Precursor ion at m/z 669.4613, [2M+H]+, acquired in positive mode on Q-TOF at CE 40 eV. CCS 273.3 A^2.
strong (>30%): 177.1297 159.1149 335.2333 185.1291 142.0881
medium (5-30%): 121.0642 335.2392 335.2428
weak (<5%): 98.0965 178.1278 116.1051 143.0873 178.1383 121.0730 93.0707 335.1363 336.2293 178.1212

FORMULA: C19H30N2O3
PRECURSOR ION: C38H61N4O6+
FRAGMENTS: 185.1291 C9H17N2O2+; 177.1297 C12H17O+; 142.0881 C7H12NO2+; 98.0965 C6H12N+
RDBE: 6
SMILES: CC(C)COc1ccc(C(C)NC(=O)N2CCC(C(C)O)C2)cc1
